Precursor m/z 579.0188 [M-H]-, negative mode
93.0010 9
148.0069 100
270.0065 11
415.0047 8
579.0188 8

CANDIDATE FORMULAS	C19H11ClF6N8O3S (-1.2 ppm), C23H18Cl2F4N2O5S (+1.9 ppm), C22H13F5O13 (-2.7 ppm); 490 CHNOPSFCl formulas within 5 ppm
FORMULA	C23H18Cl2F4N2O5S
PRECURSOR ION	C23H17Cl2F4N2O5S-
FRAGMENTS	148.0069 C4H6NO3S-; 93.0010 C2H5O2S-
RDBE	13
NAME	Sarolaner
SMILES	CS(=O)(=O)CC(=O)N1CC2(C1)OCc1cc(C3=NOC(c4cc(Cl)c(F)c(Cl)c4)(C(F)(F)F)C3)ccc12
INSTRUMENT	Orbitrap ID-X
COLLISION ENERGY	30% (normalized)
